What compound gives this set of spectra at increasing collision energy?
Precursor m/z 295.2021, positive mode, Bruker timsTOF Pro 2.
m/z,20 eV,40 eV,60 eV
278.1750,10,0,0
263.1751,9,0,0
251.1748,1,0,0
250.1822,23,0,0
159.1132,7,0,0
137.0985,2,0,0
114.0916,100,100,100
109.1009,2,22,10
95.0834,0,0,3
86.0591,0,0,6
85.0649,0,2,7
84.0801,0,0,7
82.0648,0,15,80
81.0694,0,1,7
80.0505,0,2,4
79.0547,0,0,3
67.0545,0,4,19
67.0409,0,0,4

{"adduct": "[M+H]+", "fragments": "278.1750 C16H24NO3+; 250.1822 C15H24NO2+; 114.0916 C6H12NO+; 109.1009 C8H13+; 82.0648 C5H8N+; 67.0545 C5H7+", "formula": "C16H26N2O3", "smiles": "COCC1(C(N)=O)CCCN1C(=O)C=C1CCC(C)CC1"}
